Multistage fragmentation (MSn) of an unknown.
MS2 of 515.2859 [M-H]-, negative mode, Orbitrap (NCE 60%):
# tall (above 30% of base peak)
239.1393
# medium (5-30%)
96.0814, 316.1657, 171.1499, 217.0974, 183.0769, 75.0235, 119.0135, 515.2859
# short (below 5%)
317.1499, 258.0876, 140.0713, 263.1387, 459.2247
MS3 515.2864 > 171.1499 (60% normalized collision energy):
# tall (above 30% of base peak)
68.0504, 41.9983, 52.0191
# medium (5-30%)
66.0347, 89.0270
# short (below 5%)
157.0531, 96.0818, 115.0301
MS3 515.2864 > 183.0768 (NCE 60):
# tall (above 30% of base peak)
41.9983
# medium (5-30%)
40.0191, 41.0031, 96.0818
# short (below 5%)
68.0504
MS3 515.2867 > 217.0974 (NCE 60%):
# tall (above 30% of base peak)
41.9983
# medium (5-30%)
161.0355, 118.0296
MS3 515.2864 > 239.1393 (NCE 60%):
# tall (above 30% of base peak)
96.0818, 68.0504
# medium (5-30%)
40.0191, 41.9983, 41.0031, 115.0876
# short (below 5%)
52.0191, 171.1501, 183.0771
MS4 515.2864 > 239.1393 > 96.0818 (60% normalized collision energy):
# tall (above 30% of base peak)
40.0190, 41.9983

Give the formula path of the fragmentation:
C27H39N4O6- -(C18H20N2O5)-> C9H19N2O-
C27H39N4O6- -(C19H28N2O3)-> C8H11N2O3-
C27H39N4O6- -(C15H26N2O4)-> C12H13N2O2-
C27H39N4O6- -(C15H20N2O3)-> C12H19N2O3- -(C6H9NO3)-> C6H10N-
Formula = C27H40N4O6
Smiles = CCCCN1C(=O)C(=CC=CC2C(=O)N(CCCC)C(=O)N(CCCC)C2=O)C(=O)N(CCCC)C1=O
Name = DiBAC4(3)
